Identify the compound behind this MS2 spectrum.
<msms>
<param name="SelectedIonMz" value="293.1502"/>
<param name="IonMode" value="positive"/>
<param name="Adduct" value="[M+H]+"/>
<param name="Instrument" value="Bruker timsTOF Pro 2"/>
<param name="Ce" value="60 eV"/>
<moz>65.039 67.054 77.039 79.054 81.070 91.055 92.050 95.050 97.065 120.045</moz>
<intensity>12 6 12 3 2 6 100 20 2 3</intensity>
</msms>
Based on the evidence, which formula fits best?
C15H20N2O4
Connectivity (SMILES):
Cc1cccc(C(=O)NCC(C(=O)O)C2CCOCC2)n1
